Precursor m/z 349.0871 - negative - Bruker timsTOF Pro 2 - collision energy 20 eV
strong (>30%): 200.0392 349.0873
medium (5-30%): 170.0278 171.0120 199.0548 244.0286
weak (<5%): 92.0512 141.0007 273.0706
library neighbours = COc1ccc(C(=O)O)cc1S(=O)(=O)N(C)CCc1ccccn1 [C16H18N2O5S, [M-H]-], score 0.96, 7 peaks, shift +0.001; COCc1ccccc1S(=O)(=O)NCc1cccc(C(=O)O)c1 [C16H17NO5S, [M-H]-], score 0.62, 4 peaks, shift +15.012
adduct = [M-H]-
neutral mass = 350.0936
candidate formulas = C13H20Cl2F4N2 (+1.2 ppm), C17H14N6OS (-1.7 ppm), C16H18N2O5S (+2.1 ppm), C21H15FO4 (-3.0 ppm), C9H21ClFN4O5P (+6.2 ppm); 113 CHNOPSFCl formulas within 10 ppm
formula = C16H18N2O5S
smiles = COc1ccc(C(=O)O)cc1S(=O)(=O)N(C)CCc1cccnc1
